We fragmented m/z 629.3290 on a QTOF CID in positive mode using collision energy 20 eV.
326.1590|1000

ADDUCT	[2M+Na]+
FORMULA	C15H21N5O2
FRAGMENTS	326.1590 C15H21N5NaO2+
RDBE	8
